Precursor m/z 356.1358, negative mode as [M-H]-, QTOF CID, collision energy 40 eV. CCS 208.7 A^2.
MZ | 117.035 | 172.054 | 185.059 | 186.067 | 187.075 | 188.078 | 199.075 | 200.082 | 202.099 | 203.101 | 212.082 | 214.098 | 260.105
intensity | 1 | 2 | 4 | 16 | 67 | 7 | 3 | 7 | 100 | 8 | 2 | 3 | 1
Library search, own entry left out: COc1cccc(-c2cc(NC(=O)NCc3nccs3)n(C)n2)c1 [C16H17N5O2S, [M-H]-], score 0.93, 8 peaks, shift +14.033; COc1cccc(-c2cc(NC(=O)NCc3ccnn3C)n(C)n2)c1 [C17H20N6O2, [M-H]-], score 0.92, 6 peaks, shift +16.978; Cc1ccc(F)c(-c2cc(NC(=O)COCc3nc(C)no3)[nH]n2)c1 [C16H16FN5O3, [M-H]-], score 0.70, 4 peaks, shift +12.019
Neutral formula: C17H19N5O4
Annotated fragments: 202.099 C11H12N3O-, 200.082 C11H10N3O-, 186.067 C10H8N3O-
Detected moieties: amide, methoxy, benzene ring, pyrazole
Structural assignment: c1ccc(-c2cc(NC(=O)COCc3nc(C)no3)n(C)n2)cc1OC
